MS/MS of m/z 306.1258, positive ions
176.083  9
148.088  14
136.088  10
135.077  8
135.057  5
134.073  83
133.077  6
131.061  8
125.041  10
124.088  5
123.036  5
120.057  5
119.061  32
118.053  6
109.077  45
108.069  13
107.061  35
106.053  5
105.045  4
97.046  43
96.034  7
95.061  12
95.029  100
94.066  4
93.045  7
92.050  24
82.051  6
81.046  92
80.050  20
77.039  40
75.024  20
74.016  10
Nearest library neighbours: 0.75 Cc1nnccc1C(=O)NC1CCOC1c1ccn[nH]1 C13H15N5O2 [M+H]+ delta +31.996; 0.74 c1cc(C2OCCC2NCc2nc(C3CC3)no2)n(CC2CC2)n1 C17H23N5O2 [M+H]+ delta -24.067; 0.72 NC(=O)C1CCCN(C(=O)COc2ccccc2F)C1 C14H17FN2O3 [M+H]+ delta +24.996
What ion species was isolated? [M+H]+
So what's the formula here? C15H16FN3O3
Peak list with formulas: 125.041 C7H6FO+; 97.046 C6H6F+; 95.029 C6H4F+; 92.050 C6H6N+; 80.050 C5H6N+
Compound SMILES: O=C(COc1ccccc1F)NC1CCOC1c1ccn[nH]1
MS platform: Bruker timsTOF Pro 2
CE: 60 eV
Collision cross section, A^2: 169.9
